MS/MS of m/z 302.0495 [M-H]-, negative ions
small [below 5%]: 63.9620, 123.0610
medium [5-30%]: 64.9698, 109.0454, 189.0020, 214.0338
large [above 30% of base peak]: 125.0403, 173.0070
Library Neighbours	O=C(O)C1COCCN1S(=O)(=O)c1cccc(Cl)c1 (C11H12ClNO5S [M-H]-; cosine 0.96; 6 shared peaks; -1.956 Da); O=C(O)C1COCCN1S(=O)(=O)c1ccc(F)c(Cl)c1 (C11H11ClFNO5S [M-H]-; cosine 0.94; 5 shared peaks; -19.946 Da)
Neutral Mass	303.0577
Formula	C12H14FNO5S
Fragments	109.0454 C7H6F-; 64.9698 HO2S-
Smiles	Cc1cc(F)cc(S(=O)(=O)N2CCOCC2C(=O)O)c1
Instrument	Orbitrap ID-X
Collision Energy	30% (normalized)
